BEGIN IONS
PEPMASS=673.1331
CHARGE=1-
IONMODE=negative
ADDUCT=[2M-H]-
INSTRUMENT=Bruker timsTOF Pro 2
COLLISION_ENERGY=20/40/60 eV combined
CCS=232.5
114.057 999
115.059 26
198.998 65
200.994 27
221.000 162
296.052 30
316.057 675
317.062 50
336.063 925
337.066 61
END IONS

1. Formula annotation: C12H14F3N3O3S
2. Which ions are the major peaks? 114.057 C5H8NO2-
3. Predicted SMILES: Cc1csc(C(NC(=O)N2CCC(C(=O)O)C2)C(F)(F)F)n1
